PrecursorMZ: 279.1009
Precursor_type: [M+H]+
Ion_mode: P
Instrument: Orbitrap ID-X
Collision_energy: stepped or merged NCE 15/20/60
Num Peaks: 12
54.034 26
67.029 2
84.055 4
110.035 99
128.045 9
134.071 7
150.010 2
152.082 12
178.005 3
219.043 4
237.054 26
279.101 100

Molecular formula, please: C13H15ClN4O
Enter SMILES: CC(C)n1ncc(C(=O)Nc2ccc(Cl)cc2)c1N
